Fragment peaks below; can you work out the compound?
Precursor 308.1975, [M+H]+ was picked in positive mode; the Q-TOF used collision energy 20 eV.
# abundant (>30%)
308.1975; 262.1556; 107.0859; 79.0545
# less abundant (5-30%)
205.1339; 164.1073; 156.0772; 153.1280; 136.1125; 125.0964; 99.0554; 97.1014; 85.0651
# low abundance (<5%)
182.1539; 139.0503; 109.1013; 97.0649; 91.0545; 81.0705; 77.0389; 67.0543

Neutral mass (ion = [M+H]+): 308.1975 - 1.0073 = 307.1902 Da.
Entry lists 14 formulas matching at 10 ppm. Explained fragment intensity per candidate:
C9H25N9OS -0.2 ppm, 76%
C16H25N3O3 +2.1 ppm, 100%
C10H26N7O2P +5.4 ppm, 94%
C9H22FN9O2 +7.1 ppm, 88%
C11H23F2N7O -9.7 ppm, 74%
Fragment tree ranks C16H25N3O3 first (+2.1 ppm, RDBE 6).
Which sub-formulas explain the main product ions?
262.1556 C14H20N3O2+, loss of ethanol (C2H6O)
164.1073 C10H14NO+, loss of C6H12N2O2
156.0772 C6H10N3O2+, loss of C10H16O
153.1280 C10H17O+, loss of C6H9N3O2
136.1125 C9H14N+, loss of C7H12N2O3
125.0964 C8H13O+, loss of C8H13N3O2
107.0859 C8H11+, loss of C8H15N3O3
99.0554 C4H7N2O+, loss of C12H19NO2
79.0545 C6H7+, loss of C10H19N3O3
Rough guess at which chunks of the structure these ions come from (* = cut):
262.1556 *C1CC(NCC(=O)Nc2cc(C)on2)C12CCCC2
164.1073 *C(=O)CNC1CC(*)C12CCCC2
156.0772 *NCC(=O)Nc1cc(C)on1
153.1280 *C1CC(OCC)C12CCCC2
The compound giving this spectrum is 2-({3-ethoxyspiro[3.4]octan-1-yl}amino)-N-(5-methyl-1,2-oxazol-3-yl)acetamide, C16H25N3O3, SMILES CCOC1CC(NCC(=O)Nc2cc(C)on2)C12CCCC2.
